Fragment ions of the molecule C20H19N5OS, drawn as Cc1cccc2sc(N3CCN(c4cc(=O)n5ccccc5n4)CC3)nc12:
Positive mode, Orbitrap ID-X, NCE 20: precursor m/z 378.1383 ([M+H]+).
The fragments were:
- 214.098 = 27 = C12H12N3O+
- 284.085 = 98
- 378.138 = 1000 = C20H20N5OS+
